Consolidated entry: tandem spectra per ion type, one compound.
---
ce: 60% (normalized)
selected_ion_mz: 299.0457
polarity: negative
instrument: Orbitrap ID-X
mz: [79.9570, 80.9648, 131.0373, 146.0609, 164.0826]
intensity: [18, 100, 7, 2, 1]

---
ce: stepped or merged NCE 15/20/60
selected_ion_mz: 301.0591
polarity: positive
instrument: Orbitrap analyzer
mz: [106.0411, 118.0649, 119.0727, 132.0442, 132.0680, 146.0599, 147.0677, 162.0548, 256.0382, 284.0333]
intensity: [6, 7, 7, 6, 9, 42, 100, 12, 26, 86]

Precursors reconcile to 300.0530 from 299.0457 as [M-H]-; 300.0518 from 301.0591 as [M+H]+.
{"formula": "C10H12N4O5S", "fragments": "from the [M+H]+ precursor, 284.0333 C10H10N3O5S+; 256.0382 C9H10N3O4S+; 147.0677 C9H9NO+; 146.0599 C9H8NO+; 119.0727 C8H9N+", "smiles": "CN1c2cc(O)c(N=NC(N)=O)cc2CC1S(=O)(=O)O", "name": "Carbazochrome sulfonic acid"}
